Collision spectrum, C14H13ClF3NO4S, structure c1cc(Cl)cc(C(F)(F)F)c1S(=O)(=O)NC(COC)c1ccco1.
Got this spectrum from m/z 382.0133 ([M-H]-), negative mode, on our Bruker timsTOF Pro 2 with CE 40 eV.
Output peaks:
strong (>30%): 178.9882 [C7H3ClF3-]
medium (5-30%): 157.9919 [C5H4NO3S-] 217.9997 242.9509 [C7H3ClF3O2S-]
weak (<5%): 64.9711 [HO2S-] 194.9821 235.0014
